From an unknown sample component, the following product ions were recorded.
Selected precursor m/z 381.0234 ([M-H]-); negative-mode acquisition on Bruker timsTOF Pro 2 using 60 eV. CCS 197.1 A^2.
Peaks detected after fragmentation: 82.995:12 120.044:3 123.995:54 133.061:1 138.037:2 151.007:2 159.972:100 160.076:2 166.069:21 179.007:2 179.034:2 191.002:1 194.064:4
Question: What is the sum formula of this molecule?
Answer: C17H16Cl2N2O2S
Question: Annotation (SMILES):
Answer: O=C(Nc1ccc(Cl)cc1Cl)C1CCCCN1C(=O)c1ccsc1
